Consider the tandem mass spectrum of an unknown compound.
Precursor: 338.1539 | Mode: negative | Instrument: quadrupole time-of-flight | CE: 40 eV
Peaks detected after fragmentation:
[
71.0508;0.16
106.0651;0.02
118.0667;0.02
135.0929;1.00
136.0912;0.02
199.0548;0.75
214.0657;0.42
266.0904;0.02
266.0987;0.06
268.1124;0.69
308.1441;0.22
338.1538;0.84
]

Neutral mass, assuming [M-H]-: 338.1539 + 1.0073 = 339.1612 Da.
10 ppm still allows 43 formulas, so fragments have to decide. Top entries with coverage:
C16H25N3O3S -1.4 ppm, 99%
C13H23F2N3O5 +1.8 ppm, 99%
C14H19F2N7O -2.2 ppm, 99%
C16H25N3O3S and C13H23F2N3O5 tie on the fragments. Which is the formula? C16H25N3O3S (-1.4 ppm, RDBE 6).
Identify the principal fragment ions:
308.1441 C15H22N3O2S-, loss of formaldehyde (CH2O)
268.1124 C12H18N3O2S-, loss of C4H6O
214.0657 C8H12N3O2S-, loss of C8H12O
199.0548 C8H11N2O2S-, loss of C8H13NO
135.0929 C8H11N2-, loss of C8H13NO3S
Bond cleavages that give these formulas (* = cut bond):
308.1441 *CC1C(*)C(C)(C)C1NS(=O)(=O)c1c2c(nn1C)CCCC2
268.1124 *C(NS(=O)(=O)c1c2c(nn1C)CCCC2)C(*)(C)C
214.0657 *NS(=O)(=O)c1c2c(nn1C)CCCC2
199.0548 *S(=O)(=O)c1c2c(nn1C)CCCC2
Identified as Cn1nc2c(c1S(=O)(=O)NC1C3CCOC3C1(C)C)CCCC2 (molecular formula C16H25N3O3S).
